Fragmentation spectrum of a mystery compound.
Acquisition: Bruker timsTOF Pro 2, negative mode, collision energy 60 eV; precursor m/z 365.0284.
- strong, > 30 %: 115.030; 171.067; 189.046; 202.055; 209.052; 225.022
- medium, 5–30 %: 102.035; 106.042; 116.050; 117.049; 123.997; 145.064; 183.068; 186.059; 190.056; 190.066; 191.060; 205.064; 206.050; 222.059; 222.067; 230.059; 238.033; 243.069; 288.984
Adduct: [M-H]-
Formula: C15H12ClFN4O2S
Smiles: Cc1nc(-c2cccc(NS(=O)(=O)c3c(F)cccc3Cl)c2)n[nH]1
